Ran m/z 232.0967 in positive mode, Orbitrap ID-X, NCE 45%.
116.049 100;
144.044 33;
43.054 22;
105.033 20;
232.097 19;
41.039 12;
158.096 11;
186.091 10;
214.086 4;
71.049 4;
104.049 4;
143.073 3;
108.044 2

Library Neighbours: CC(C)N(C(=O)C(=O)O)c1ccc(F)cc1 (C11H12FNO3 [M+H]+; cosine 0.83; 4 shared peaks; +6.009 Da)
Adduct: [M+H]+
Formula: C13H13NO3
Fragments: 214.086 C13H12NO2+; 186.091 C12H12NO+; 158.096 C11H12N+; 144.044 C9H6NO+; 143.073 C10H9N+; 116.049 C8H6N+; 43.054 C3H7+; 41.039 C3H5+
Rdbe: 8
Smiles: CC(C)c1oc(-c2ccccc2)nc1C(=O)O
Name: 2-phenyl-5-(propan-2-yl)-1,3-oxazole-4-carboxylic acid
